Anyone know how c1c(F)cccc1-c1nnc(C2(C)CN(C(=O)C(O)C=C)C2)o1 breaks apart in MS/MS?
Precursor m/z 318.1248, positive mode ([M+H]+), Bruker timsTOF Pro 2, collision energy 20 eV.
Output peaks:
#m/z	RelativeIntensity
205.0776	100
300.1143	97
96.0450	49
318.1251	23
272.1202	12
260.0845	5
271.0880	4
259.0881	3
234.1042	3
232.0890	2
243.0932	2
136.0767	2
CCS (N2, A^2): 178.9
